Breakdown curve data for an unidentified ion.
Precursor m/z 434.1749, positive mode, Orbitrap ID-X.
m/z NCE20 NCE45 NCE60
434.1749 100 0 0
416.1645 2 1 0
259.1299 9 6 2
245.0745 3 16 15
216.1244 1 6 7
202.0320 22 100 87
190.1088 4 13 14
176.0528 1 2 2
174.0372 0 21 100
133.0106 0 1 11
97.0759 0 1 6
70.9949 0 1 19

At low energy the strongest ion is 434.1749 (C22H24N7OS+), but at high energy 174.0372 (C10H8NS+) outgrows it.
{"adduct": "[M+H]+", "formula": "C22H23N7OS", "smiles": "Cc1cc(C)n(-c2cc(NCCNC(=O)c3sc(-c4ccccc4)nc3C)ncn2)n1"}
